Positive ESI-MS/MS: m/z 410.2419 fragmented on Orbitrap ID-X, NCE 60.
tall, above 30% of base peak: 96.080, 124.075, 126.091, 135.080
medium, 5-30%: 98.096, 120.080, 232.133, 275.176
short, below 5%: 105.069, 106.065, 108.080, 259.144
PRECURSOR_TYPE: [M+H]+. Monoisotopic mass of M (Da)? 409.2365. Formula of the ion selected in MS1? C24H32N3O3+. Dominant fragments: 275.176 C16H23N2O2+, 135.080 C9H11O+, 126.091 C7H12NO+, 124.075 C7H10NO+, 96.080 C6H10N+. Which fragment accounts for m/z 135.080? C9H11O+. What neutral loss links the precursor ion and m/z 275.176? C8H9NO. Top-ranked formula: C24H31N3O3. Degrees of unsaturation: 11. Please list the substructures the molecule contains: amide, methoxy, tertiary amine, benzene ring, piperidine. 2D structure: COc1ccc(CCNC(=O)C2CCN(CC(=O)Nc3ccc(C)cc3)CC2)cc1.
